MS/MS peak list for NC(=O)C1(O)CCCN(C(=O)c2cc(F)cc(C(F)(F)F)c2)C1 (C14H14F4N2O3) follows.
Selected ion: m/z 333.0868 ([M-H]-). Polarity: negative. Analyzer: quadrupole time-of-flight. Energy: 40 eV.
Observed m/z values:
163.0175 100
200.0516 25
220.0386 11
230.0422 18
250.0483 55
268.0581 10
270.0541 84
288.0658 13
CCS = 168.6
